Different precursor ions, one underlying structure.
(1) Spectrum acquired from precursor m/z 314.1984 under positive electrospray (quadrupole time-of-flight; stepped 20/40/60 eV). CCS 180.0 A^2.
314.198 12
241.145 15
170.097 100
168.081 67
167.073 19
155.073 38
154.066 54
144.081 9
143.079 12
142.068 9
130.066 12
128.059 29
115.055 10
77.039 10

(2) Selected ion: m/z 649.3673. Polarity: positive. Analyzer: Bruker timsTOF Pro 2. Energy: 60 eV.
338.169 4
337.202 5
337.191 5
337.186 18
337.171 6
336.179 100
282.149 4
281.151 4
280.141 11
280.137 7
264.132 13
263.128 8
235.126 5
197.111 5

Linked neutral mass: 313.1911 from 314.1984 as [M+H]+; 313.1890 from 649.3673 as [2M+Na]+
{"formula": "C17H23N5O", "fragments": "from the [M+H]+ precursor, 241.145 C14H17N4+, 77.039 C6H5+", "smiles": "CNC(=O)CC(C)NCc1nnn(-c2ccccc2)c1C1CC1"}
